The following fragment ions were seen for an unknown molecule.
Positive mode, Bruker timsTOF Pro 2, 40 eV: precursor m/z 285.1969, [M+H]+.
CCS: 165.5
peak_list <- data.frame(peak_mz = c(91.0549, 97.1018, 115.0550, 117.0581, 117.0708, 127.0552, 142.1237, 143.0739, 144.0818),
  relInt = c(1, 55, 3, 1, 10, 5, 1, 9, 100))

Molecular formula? C18H24N2O
Give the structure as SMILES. C(Cc1c[nH]c2ccccc12)NC(=O)C1(CC)CCCC1
